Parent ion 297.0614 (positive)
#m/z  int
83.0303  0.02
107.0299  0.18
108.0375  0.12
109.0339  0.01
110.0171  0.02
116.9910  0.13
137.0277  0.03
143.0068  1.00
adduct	[M+H]+
neutral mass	296.0528
candidate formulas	C13H16Cl2F2O (-1.7 ppm), C14H11ClF2N2O (+4.5 ppm), C12H7F3N4O2 (+6.8 ppm), C12H13N2O5P (-7.0 ppm), C12H15F3OS2 (+8.4 ppm); 56 CHNOPSFCl formulas within 10 ppm
formula	C14H11ClF2N2O
smiles	c1cc(NCc2ccc(F)c(Cl)c2)cc(F)c1C(N)=O
name	4-{[(3-chloro-4-fluorophenyl)methyl]amino}-2-fluorobenzamide
instrument	Bruker timsTOF Pro 2
collision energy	60 eV
